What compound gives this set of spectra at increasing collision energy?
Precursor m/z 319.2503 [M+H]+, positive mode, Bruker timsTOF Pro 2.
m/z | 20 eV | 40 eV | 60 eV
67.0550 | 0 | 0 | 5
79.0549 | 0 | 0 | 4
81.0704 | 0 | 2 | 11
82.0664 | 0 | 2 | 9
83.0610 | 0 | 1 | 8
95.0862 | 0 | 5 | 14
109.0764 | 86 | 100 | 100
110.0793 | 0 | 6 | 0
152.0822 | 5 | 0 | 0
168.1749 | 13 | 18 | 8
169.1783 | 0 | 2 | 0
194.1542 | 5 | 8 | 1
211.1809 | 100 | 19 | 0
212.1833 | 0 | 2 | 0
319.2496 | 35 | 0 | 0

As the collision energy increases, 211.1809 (C12H23N2O+) gives way to 109.0764 (C6H9N2+) as the dominant ion.
Question: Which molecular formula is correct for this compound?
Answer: C18H30N4O
Question: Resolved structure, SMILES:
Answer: c1(C(C)NC(=O)N2CCCC3(CCCCC3)CC2)ccn(C)n1
